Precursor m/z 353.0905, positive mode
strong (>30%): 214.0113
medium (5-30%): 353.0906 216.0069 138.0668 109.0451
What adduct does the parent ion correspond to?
[M+H]+
Mass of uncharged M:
352.0828
Which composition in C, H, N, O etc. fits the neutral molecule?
C15H17FN4OS2
Main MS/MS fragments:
109.0451 C7H6F+
Are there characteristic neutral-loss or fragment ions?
109.0451 = fluorobenzyl
What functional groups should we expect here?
amide; thioether; benzene ring; aryl fluoride
Propose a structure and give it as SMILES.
CN(Cc1ccc(F)cc1)C(=O)CSc1nnc(NCC=C)s1
Instrument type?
Bruker timsTOF Pro 2
CE:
20 eV
Collision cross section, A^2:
182.8
